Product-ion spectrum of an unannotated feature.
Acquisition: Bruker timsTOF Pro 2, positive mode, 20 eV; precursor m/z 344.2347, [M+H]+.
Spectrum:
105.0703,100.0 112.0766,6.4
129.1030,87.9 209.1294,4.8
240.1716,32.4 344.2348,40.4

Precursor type [M+H]+; M(neutral) = 344.2347 - 1.0073 = 343.2274 Da.
The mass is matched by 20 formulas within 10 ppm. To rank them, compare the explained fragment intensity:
C17H30FN3O3 +0.9 ppm, 100%
C20H29N3O2 +4.2 ppm, 100%
C17H33N3O2S -5.6 ppm, 100%
C13H26FN9O +8.7 ppm, 100%
Tied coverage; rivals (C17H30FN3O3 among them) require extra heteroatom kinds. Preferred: C20H29N3O2, +4.2 ppm, RDBE 8.
Fragment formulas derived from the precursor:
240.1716 C12H22N3O2+, loss of C8H8
209.1294 C11H17N2O2+, loss of C9H13N
129.1030 C6H13N2O+, loss of C14H17NO
112.0766 C6H10NO+, loss of C14H20N2O
105.0703 C8H9+, loss of C12H21N3O2
Cleaved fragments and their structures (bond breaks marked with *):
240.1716 *N(CC1CCC1)C(=O)NC1CCC(=O)N(C)C1
129.1030 *NC1CCC(=O)N(C)C1
112.0766 *C1CCC(=O)N(C)C1
105.0703 *C(C)c1ccccc1
Structure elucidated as CC(c1ccccc1)N(CC1CCC1)C(=O)NC1CCC(=O)N(C)C1; its formula is C20H29N3O2.
